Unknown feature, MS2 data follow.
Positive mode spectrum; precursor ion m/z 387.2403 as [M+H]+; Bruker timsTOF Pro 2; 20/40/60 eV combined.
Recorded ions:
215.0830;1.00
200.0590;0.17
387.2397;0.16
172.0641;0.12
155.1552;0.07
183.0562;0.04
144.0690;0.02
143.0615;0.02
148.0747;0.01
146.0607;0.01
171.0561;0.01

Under [M+H]+, neutral M equals 387.2403 - 1.0073 = 386.2330 Da.
Candidate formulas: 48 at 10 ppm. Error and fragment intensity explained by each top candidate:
C14H30N10OS +1.4 ppm, 87%
C12H32FN8O3P +2.9 ppm, 75%
C21H30N4O3 +3.2 ppm, 100%
C16H31ClN8O +5.4 ppm, 85%
Formula C21H30N4O3 matches the most product ion signal (+3.2 ppm, 9 rings plus double bonds).
How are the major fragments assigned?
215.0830 C12H11N2O2+, loss of C9H20N2O
200.0590 C11H8N2O2+, loss of C10H23N2O
183.0562 C11H7N2O+, loss of C10H24N2O2
172.0641 C10H8N2O+, loss of C11H23N2O2
155.1552 C9H19N2+, loss of C12H12N2O3
Observed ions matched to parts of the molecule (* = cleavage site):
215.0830 *C(=O)c1cnn(-c2ccccc2OC)c1C
183.0562 *C(=O)c1cnn(-c2ccccc2*)c1C
155.1552 *N1CCN(CC(*)(C)C)CC1C
The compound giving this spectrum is 1-{4-[1-(2-methoxyphenyl)-5-methyl-1H-pyrazole-4-carbonyl]-3-methylpiperazin-1-yl}-2-methylpropan-2-ol, C21H30N4O3, SMILES COc1ccccc1-n1ncc(C(=O)N2CCN(CC(C)(C)O)CC2C)c1C.
